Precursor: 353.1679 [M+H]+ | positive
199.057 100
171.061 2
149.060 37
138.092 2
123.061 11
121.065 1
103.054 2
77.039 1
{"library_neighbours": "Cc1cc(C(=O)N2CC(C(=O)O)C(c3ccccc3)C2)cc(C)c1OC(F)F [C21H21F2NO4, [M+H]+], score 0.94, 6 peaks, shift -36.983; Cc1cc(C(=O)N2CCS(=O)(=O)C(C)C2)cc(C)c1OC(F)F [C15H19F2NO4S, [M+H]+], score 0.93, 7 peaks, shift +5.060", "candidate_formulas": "C18H22F2N2O3 (+2.2 ppm), C15H26ClF5O (+3.9 ppm), C17H24N2O6 (-8.0 ppm), C14H18F2N8O (+9.8 ppm); 57 CHNOPSFCl formulas within 10 ppm", "formula": "C18H22F2N2O3", "fragments": "199.057 C10H9F2O2+, 123.061 C8H8F+", "name": "4-(difluoromethoxy)-3,5-dimethyl-N-{6-oxo-5-azaspiro[3.5]nonan-9-yl}benzamide", "smiles": "Cc1cc(C(=O)NC2CCC(=O)NC23CCC3)cc(C)c1OC(F)F", "instrument": "Bruker timsTOF Pro 2", "collision_energy": "40 eV", "ccs": "189.0"}
